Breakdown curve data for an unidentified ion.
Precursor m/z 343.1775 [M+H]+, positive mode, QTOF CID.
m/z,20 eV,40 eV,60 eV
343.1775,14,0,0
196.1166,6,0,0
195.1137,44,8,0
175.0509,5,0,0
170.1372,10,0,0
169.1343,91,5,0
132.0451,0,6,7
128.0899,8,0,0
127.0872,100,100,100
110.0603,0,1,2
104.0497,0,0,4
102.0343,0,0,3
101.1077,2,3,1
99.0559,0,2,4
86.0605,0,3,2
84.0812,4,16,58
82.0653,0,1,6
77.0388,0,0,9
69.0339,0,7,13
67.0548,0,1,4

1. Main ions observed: 195.1137 C10H15N2O2+; 169.1343 C9H17N2O+; 127.0872 C6H11N2O+; 84.0812 C5H10N+; 69.0339 C4H5O+
2. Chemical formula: C18H22N4O3
3. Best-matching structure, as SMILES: O=C(NC1CCN(C(=O)NCc2noc3ccccc23)CC1)C1CC1
